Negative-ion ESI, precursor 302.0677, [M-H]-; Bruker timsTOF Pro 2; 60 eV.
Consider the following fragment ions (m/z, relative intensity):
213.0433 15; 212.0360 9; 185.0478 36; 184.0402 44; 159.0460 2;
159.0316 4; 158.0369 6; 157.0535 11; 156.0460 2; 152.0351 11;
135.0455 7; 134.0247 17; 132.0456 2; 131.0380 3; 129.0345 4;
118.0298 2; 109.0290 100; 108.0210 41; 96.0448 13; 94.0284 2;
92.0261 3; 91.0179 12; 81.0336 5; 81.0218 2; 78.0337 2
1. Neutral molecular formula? C15H13NO6
2. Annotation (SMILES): c1(C(=O)NCc2ccc(C(=O)O)o2)cccc2c1OCCO2
